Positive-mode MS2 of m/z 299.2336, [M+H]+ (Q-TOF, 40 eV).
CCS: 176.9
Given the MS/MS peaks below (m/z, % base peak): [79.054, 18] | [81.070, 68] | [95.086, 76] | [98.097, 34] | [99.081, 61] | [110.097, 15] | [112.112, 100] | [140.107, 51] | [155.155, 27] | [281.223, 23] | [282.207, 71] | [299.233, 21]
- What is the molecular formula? C16H30N2O3
- SMILES: C1(CN)C(C)CCCN1C(=O)C(C)OCC1CCCCO1
- Name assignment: 1-[2-(aminomethyl)-3-methylpiperidin-1-yl]-2-[(oxan-2-yl)methoxy]propan-1-one
